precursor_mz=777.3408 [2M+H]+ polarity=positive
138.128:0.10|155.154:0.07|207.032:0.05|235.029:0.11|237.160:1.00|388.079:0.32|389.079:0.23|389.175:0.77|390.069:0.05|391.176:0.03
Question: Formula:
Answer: C20H25ClN4O2
Question: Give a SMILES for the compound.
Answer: O=C(CCc1nc(-c2ccc(Cl)cc2)no1)N1CCC2(CCNCC2)CC1
Question: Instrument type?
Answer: Bruker timsTOF Pro 2
Question: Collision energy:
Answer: 60 eV
Question: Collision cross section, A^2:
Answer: 270.9
